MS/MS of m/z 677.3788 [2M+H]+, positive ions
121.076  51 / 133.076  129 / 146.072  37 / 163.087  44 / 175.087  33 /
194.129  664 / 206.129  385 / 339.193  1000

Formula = C18H22N6O
Fragments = 339.193 C18H23N6O+, 206.129 C11H16N3O+, 194.129 C10H16N3O+
Smiles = Cc1ccnc(NCC2CCC(=O)N(C)C2c2cnn(C)c2)c1C#N
Instrument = Bruker timsTOF Pro 2
Collision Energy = 20/40/60 eV combined
Ccs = 260.2
